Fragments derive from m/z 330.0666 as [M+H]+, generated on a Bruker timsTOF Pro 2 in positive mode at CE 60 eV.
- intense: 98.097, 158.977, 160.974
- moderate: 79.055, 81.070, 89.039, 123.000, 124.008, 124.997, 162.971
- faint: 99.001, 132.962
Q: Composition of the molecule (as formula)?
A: C15H17Cl2NO3
Q: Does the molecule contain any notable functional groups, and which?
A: carboxylic acid, amide, benzene ring, aryl chloride
Q: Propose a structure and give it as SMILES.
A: O=C(Cc1c(Cl)cccc1Cl)NC1(C(=O)O)CCCCC1
Q: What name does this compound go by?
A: 1-[2-(2,6-dichlorophenyl)acetamido]cyclohexane-1-carboxylic acid
